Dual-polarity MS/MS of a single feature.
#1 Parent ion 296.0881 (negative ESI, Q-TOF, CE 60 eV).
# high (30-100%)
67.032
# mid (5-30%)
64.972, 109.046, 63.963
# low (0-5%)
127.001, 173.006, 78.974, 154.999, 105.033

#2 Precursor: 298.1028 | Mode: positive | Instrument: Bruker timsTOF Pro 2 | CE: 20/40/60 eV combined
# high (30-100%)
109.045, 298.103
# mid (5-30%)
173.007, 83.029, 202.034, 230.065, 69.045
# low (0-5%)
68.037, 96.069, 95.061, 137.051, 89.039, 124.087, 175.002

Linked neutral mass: 297.0954 from 296.0881 as [M-H]-; 297.0955 from 298.1028 as [M+H]+
FORMULA	C13H16FN3O2S
FRAGMENTS	from the [M+H]+ precursor, 230.065 C10H13FNO2S+; 202.034 C8H9FNO2S+; 173.007 C7H6FO2S+; 109.045 C7H6F+; 69.045 C3H5N2+
SMILES	Cc1ccc(F)cc1S(=O)(=O)NCCCn1ccnc1
